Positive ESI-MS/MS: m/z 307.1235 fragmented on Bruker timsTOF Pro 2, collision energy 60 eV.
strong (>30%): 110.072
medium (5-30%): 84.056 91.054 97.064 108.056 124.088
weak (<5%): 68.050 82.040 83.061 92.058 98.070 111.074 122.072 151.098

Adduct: [M+H]+
Formula: C14H18N4O2S
Smiles: Cc1cccc(S(=O)(=O)N2CCC(c3nncn3C)C2)c1
